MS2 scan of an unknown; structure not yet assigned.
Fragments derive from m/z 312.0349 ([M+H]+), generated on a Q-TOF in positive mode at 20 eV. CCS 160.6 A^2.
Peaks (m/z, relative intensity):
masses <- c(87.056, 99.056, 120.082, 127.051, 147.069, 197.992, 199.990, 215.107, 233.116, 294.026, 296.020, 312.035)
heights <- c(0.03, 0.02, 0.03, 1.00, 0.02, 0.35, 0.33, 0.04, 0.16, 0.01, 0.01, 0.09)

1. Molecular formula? C12H14BrN3O2
2. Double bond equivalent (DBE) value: 7
3. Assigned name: 1-{2-[(2-bromo-4-methylphenyl)amino]acetyl}imidazolidin-2-one
4. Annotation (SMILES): Cc1ccc(NCC(=O)N2CCNC2=O)c(Br)c1
